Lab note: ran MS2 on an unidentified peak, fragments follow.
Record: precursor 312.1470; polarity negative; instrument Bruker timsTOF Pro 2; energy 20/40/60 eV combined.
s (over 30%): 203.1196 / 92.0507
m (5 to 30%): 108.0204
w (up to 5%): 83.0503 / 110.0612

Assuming [M-H]-, subtracting the adduct gives 312.1470 + 1.0073 = 313.1543 Da for the neutral.
27 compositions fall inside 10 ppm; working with C16H19N5O2 (+1.3 ppm; RDBE 10).
Key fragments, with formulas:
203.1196 C12H15N2O-, loss of C4H3N3O
108.0204 C4H2N3O-, loss of C12H16N2O
92.0507 C6H6N-, loss of C10H12N4O2
83.0503 C5H7O-, loss of C11H11N5O
Substructure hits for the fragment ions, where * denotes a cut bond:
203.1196 *N1CCCC(C(=O)Nc2ccccc2)C1
108.0204 *C(=O)Nc1cn[nH]c1
92.0507 *Nc1ccccc1
Spectrum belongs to N3-phenyl-N1-(1H-pyrazol-4-yl)piperidine-1,3-dicarboxamide (C16H19N5O2); structure given as O=C(Nc1ccccc1)C1CCCN(C(=O)Nc2cn[nH]c2)C1.
